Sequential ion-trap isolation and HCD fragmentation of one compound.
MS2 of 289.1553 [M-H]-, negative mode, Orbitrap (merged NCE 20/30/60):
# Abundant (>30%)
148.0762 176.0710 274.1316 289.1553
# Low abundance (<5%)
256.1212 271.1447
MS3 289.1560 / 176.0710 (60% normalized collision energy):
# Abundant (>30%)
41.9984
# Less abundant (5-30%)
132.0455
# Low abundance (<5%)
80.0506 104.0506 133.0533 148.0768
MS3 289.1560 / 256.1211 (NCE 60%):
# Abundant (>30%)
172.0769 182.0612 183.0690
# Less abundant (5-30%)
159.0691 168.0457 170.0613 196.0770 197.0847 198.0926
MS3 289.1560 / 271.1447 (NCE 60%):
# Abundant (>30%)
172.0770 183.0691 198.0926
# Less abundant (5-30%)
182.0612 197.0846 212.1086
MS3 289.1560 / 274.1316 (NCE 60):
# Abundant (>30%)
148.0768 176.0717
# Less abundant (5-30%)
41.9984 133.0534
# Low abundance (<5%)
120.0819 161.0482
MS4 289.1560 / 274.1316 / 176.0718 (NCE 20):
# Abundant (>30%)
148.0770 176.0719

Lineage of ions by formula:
C16H21N2O3-, minus C6H11NO gives C10H10NO2-
C16H21N2O3-, minus CH5O gives C15H16N2O2-
C16H21N2O3-, minus H2O gives C16H19N2O2-
C16H21N2O3-, minus CH3 gives C15H18N2O3-, minus C5H8NO gives C10H10NO2-
1. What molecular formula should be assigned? C16H22N2O3
2. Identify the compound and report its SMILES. COc1cc(C)c(NC(=O)C2CCCC(=O)N2)c(C)c1C
